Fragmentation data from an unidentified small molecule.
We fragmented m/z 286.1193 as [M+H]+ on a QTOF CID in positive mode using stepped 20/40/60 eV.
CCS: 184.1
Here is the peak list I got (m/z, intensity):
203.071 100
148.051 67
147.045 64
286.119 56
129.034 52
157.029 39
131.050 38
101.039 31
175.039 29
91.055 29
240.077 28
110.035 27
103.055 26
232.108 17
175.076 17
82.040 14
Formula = C15H15N3O3
Rdbe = 10
Smiles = C1(C(=O)Nc2cn[nH]c2)=Cc2cccc(OCC)c2OC1
